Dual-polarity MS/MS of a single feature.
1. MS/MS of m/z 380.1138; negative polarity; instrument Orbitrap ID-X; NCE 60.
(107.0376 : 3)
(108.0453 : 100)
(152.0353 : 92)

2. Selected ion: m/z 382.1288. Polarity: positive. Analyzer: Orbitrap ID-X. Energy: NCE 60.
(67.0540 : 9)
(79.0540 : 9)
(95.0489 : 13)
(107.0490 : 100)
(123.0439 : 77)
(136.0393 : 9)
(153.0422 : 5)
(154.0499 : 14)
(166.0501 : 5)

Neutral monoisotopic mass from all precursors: 381.1211 from 380.1138 as [M-H]-; 381.1215 from 382.1288 as [M+H]+.
FORMULA: C21H19NO6
FRAGMENTS: from the [M+H]+ precursor, 154.0499 C7H8NO3+; 136.0393 C7H6NO2+; 123.0439 C7H7O2+; 107.0490 C7H7O+; 95.0489 C6H7O+
CLASS: Phenylmethylamines
SMILES: C(=O)(O)c1cc(N(Cc2ccccc2O)Cc2cc(O)ccc2O)ccc1O
NAME: Lavendustin A
